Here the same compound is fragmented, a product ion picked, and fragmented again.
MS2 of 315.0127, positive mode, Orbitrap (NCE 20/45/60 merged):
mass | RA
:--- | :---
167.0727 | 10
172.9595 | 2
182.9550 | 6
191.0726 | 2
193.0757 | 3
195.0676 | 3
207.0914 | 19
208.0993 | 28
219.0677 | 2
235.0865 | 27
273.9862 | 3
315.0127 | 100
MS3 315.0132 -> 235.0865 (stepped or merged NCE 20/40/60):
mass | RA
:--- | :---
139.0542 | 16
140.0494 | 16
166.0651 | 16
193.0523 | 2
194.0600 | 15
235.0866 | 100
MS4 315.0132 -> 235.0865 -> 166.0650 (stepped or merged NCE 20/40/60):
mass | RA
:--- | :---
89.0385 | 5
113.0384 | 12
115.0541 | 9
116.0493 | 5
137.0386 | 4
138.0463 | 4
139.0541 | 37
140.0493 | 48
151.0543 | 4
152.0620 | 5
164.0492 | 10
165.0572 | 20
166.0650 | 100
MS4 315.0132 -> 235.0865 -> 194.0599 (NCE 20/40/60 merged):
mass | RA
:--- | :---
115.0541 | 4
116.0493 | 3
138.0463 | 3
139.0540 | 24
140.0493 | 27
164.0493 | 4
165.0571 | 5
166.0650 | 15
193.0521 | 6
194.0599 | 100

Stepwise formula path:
C15H12BrN2O+ -(BrH)-> C15H11N2O+ -(C2H3N)-> C13H8NO+
Adduct: [M+H]+
Formula: C15H11BrN2O
Smiles: Cc1nn(-c2ccc(Br)cc2)c2c(=O)ccccc12
